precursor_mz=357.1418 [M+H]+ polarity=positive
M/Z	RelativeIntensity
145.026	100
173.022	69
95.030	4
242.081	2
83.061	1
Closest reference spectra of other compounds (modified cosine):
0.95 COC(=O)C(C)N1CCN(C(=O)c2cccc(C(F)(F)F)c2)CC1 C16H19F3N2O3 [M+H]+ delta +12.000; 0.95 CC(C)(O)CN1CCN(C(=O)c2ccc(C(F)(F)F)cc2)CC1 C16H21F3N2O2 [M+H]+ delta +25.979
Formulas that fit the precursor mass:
C17H19F3N2O3 (-0.7 ppm), C12H23ClF2N6S (-4.6 ppm), C25H18F2 (-8.8 ppm), C11H20N10S2 (+8.8 ppm); 80 CHNOPSFCl formulas within 10 ppm
Molecular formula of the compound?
C17H19F3N2O3
Give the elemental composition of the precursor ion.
C17H20F3N2O3+
Rings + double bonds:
8
Structure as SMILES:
O=C(O)C(C1CC1)N1CCN(C(=O)c2cccc(C(F)(F)F)c2)CC1
Q: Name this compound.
2-cyclopropyl-2-{4-[3-(trifluoromethyl)benzoyl]piperazin-1-yl}acetic acid
MS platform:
Bruker timsTOF Pro 2
Energy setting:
60 eV
Collision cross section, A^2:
186.5
